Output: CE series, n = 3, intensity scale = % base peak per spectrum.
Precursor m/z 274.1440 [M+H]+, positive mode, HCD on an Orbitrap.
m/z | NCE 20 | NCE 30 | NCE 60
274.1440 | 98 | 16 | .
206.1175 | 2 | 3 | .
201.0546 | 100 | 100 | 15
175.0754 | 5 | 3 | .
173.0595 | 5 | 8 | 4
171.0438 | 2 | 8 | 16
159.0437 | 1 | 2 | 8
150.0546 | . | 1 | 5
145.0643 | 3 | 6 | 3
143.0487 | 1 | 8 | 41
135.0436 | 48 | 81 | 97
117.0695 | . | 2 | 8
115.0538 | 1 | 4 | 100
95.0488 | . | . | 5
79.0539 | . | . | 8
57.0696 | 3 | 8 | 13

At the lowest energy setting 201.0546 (C12H9O3+) is the base peak; at the highest, 115.0538 (C9H7+) is.
fragments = 201.0546 C12H9O3+, 171.0438 C11H7O2+, 143.0487 C10H7O+, 135.0436 C8H7O2+, 115.0538 C9H7+, 57.0696 C4H9+
formula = C16H19NO3
np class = Shikimates and Phenylpropanoids > Phenylpropanoids (C6-C3)
smiles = CC(C)CNC(=O)C=CC=Cc1ccc2c(c1)OCO2
name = Piperlonguminine
